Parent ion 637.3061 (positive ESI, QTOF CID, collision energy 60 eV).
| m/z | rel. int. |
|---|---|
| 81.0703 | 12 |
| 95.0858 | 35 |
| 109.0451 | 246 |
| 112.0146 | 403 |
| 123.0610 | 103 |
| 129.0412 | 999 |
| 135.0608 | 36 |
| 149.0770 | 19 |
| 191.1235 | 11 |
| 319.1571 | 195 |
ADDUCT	[2M+H]+
FORMULA	C16H19FN4O2
PRECURSOR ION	C32H39F2N8O4+
DIAGNOSTIC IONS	109.0451 = fluorobenzyl
SMILES	O=C(NCC1(c2cccc(F)c2)CCCCC1)c1nc(=O)[nH][nH]1
